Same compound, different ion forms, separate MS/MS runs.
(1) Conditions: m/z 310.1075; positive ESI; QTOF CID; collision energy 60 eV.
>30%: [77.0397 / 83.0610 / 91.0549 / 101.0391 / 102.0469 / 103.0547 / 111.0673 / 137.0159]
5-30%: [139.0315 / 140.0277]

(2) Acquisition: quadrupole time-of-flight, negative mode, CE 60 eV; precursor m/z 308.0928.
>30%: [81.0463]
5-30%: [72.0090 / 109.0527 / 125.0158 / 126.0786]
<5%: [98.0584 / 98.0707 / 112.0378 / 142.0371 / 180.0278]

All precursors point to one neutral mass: 309.1002 from 310.1075 as [M+H]+, 309.1001 from 308.0928 as [M-H]-.
What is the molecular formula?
C13H16ClN5O2
Top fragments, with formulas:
from the [M+H]+ precursor, 137.0159 C8H6Cl+; 103.0547 C8H7+; 102.0469 C8H6+; 101.0391 C8H5+; 91.0549 C7H7+
Annotation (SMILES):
c1ccc(CC(O)C(=O)NC(C)(C)c2nnn[nH]2)c(Cl)c1
